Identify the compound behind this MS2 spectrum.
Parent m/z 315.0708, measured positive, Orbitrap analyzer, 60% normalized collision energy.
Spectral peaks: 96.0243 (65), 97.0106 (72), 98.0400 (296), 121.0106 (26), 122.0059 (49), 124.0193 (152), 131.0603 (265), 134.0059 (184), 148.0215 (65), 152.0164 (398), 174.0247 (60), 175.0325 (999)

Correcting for [M+H]+, the parent compound comes out at 315.0708 - 1.0073 = 314.0635 Da.
Even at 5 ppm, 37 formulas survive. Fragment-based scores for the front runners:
C15H11FN4OS -0.8 ppm, 100%
C7H13ClF2N8S -1.7 ppm, 93%
C12H12F2N4O2S -4.4 ppm, 100%
C10H14N6O2S2 +5.0 ppm, 83%
C15H11FN4OS and C12H12F2N4O2S explain the fragments about equally well. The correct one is C15H11FN4OS (-0.8 ppm, RDBE 12).
MS2 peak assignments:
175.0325 C9H7N2S+, loss of C6H5FN2O
174.0247 C9H6N2S+, loss of C6H6FN2O
124.0193 C6H3FNO+, loss of C9H9N3S
98.0400 C5H5FN+, loss of C10H7N3OS
96.0243 C5H3FN+, loss of C10H9N3OS
Matched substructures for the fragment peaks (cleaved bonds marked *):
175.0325 *Cc1nccnc1-c1cccs1
174.0247 *Cc1nccnc1-c1cccs1
124.0193 *C(=O)c1ccncc1F
98.0400 *c1ccncc1F
Final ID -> O=C(NCc1nccnc1-c1cccs1)c1ccncc1F | C15H11FN4OS
